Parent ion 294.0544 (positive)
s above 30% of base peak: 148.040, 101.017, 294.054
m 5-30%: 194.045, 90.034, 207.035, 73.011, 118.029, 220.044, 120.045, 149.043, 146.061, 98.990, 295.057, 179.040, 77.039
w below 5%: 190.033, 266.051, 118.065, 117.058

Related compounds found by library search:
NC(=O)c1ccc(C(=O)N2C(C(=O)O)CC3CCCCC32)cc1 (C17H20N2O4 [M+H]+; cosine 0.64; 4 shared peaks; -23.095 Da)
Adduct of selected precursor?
[M+H]+
Which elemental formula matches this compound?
C12H11N3O4S
Which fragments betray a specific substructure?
77.039 = phenyl
What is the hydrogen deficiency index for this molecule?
9
Detected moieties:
carboxylic acid; amide; benzene ring
Inferred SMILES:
Cc1nnsc1C(=O)Nc1cccc(OCC(=O)O)c1
Which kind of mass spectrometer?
Bruker timsTOF Pro 2
CE:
20/40/60 eV combined
Collision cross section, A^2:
160.7
